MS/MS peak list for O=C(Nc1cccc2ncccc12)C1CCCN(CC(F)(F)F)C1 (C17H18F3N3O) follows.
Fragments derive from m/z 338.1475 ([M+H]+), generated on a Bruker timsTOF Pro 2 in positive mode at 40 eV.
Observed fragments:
# s (>30%)
138.0529	145.0766	157.0765	166.0842	171.0557	192.0636
# m (5-30%)
110.0214	126.0529	130.0656	146.0703	164.0682	173.0714	338.1476
# w (<5%)
112.0373	144.0674	194.0771	197.0709	199.0874
Collision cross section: 173.9
